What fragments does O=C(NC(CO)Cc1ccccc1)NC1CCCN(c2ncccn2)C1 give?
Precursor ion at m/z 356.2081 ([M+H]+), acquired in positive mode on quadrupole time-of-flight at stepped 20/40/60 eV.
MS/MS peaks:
m/z & rel_int & ion \\
91.055 & 19 & C7H7+ \\
108.056 & 21 & C5H6N3+ \\
134.072 & 47 & C7H8N3+ \\
152.108 & 22 & C9H14NO+ \\
162.103 & 99 & C9H12N3+ \\
179.130 & 17 & C9H15N4+ \\
205.109 & 100 & C10H13N4O+ \\
356.209 & 13 & C19H26N5O2+ \\
